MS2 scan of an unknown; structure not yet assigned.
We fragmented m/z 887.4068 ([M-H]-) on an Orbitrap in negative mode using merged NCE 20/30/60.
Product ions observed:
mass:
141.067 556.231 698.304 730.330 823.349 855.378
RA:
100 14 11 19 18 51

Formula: C49H54F2N8O6
Smiles: COC(=O)NC(C(=O)N1CC2(CC2)CC1c1ncc(-c2ccc3c(c2)C(F)(F)c2cc(-c4ccc5nc(C6C7CCC(C7)N6C(=O)C(NC(=O)OC)C(C)C)[nH]c5c4)ccc2-3)[nH]1)C(C)C
Name: Ledipasvir
